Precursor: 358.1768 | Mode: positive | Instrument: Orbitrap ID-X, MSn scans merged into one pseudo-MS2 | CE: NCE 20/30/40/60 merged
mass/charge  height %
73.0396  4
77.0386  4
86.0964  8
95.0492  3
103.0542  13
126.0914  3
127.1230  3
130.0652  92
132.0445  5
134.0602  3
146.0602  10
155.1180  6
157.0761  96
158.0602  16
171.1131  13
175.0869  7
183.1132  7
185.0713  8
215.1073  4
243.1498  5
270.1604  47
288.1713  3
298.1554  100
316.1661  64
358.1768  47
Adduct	[M+H]+
Neutral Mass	357.1689
Candidate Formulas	C19H29ClFNS (+0.6 ppm), C12H20F5N7 (-1.4 ppm), C19H23N3O4 (+1.9 ppm), C17H25F2N3OS (+2.5 ppm), C13H25F2N3O6 (-4.5 ppm); 26 CHNOPSFCl formulas within 5 ppm
Formula	C19H23N3O4
Neutral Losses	C2H2O (ketene) to 316.1661
Rdbe	10
Class	Pyrroloindoles
Groups	amide, lactam, alcohol, benzene ring, piperazine, pyrrolidine
Smiles	CC(=O)N1c2ccccc2C2(O)CC3C(=O)NC(CC(C)C)C(=O)N3C12
Name	Protubonine A
